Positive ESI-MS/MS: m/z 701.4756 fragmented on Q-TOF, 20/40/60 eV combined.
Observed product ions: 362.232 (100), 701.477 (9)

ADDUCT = [2M+Na]+
FORMULA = C20H29N5
FRAGMENTS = 362.232 C20H29N5Na+
